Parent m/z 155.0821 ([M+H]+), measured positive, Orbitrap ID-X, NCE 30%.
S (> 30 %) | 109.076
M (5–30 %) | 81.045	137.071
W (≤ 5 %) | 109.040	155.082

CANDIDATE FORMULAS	C4H11FN2O3 (-3.5 ppm), C7H10N2O2 (+3.9 ppm)
FORMULA	C7H10N2O2
CLASS	Organoheterocyclic compounds / Azoles
SMILES	c1nc[nH]c1CC(C)C(=O)O
NAME	3-(1H-imidazol-4-yl)-2-methylpropanoic acid
